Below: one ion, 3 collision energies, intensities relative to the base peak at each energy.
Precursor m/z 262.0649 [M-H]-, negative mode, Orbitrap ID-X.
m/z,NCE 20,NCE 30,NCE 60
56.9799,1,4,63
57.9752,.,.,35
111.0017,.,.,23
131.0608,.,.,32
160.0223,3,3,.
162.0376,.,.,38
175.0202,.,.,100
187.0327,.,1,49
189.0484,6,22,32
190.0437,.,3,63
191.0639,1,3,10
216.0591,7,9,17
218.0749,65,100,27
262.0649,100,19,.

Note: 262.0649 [C12H12N3O2S-] is the top peak at low CE, replaced by 175.0202 [C8H5N3S-] once the energy is high.
Formula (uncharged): C12H13N3O2S. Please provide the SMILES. O=C(O)CNc1ncnc2sc3c(c12)CCCC3.
